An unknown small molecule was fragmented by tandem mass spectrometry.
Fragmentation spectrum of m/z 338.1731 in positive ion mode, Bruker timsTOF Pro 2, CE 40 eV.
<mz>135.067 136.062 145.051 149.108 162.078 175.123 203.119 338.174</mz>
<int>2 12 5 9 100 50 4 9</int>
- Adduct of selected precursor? [M+H]+
- Monoisotopic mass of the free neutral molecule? 337.1651
- What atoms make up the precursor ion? C17H20N7O+
- Which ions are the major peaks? 175.123 C11H15N2+, 162.078 C7H8N5+, 149.108 C9H13N2+, 145.051 C7H5N4+, 136.062 C5H6N5+
- Propose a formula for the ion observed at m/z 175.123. C11H15N2+
- Seeing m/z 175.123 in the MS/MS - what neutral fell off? C6H5N5O
- What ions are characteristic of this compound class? 136.062 = protonated adenine
- What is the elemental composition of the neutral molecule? C17H19N7O
- Rings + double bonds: 12
- What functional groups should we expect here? amide; aniline nitrogen; pyridine; imidazole; pyrimidine
- In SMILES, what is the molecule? CC(C(=O)Nc1cnc2c(c1)CCCC2)n1cnc2c(N)ncnc21
